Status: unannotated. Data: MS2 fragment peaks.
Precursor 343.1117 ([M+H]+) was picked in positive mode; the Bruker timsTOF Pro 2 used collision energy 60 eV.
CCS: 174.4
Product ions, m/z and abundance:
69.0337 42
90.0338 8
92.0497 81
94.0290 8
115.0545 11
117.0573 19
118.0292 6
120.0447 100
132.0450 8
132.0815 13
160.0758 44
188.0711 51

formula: C18H18N2O3S
smiles: CS(=O)c1ccc(NC(=O)c2cccc(NC(=O)C3CC3)c2)cc1
